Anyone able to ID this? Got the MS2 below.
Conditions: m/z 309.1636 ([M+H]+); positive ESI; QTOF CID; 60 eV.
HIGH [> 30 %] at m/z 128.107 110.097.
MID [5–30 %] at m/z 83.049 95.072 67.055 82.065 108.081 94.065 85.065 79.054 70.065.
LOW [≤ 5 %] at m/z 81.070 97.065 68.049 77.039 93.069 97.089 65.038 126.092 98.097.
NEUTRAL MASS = 308.1558
FORMULA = C16H24N2O2S
GROUPS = amide; alcohol; tertiary amine; piperidine; thiophene
SMILES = O=C(CCN1CCC(CO)CC1)N1CCc2sccc2C1
NAME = 3-[4-(hydroxymethyl)piperidin-1-yl]-1-{4H,5H,6H,7H-thieno[3,2-c]pyridin-5-yl}propan-1-one
